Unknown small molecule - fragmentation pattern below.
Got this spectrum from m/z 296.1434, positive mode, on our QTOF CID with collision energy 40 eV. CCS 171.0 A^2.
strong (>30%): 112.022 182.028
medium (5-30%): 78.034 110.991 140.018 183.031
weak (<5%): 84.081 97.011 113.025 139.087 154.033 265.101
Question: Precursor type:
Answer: [M+H]+
Question: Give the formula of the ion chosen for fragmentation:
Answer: C14H22N3O2S+
Question: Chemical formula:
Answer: C14H21N3O2S
Question: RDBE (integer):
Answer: 6
Question: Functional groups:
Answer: amide; secondary amine; piperidine; thiophene
Question: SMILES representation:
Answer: CNC1CCCN(C(=O)c2ccc(CNC(C)=O)s2)C1
Question: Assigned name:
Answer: N-({5-[3-(methylamino)piperidine-1-carbonyl]thiophen-2-yl}methyl)acetamide
